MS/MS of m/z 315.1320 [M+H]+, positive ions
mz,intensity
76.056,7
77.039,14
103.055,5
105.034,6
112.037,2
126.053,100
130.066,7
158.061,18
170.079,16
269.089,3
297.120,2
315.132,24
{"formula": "C15H17F3N2O2", "precursor_ion": "C15H18F3N2O2+", "diagnostic_ions": "77.039 = phenyl", "rdbe": "7", "smiles": "OCCCN(Cc1cc(-c2ccccc2)no1)CC(F)(F)F", "instrument": "Bruker timsTOF Pro 2", "collision_energy": "20/40/60 eV combined", "ccs": "170.5"}
